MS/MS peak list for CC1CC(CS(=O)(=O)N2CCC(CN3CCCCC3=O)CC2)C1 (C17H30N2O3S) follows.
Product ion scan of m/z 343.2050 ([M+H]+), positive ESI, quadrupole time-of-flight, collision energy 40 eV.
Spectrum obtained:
mz,intensity,formula
83.086,7,C6H11+
84.081,9,C5H10N+
93.058,4,C6H7N+
98.097,100,C6H12N+
100.076,5,C5H10NO+
112.076,14,C6H10NO+
126.038,3,C6H8NS+
168.139,5,C10H18NO+
180.139,25,C11H18NO+
191.119,3,
192.126,6,
197.165,22,C11H21N2O+
Collision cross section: 181.3
